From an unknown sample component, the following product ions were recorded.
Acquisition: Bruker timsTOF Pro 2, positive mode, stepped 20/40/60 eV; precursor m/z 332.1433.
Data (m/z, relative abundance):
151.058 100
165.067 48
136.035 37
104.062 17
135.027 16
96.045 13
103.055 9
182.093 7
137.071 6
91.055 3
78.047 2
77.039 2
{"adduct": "[M+H]+", "formula": "C17H21N3O2S", "smiles": "CSc1ccc(C(C)NC(=O)Cc2c(C)nc(C)[nH]c2=O)cc1", "name": "2-(2,4-dimethyl-6-oxo-1,6-dihydropyrimidin-5-yl)-N-{1-[4-(methylsulfanyl)phenyl]ethyl}acetamide"}
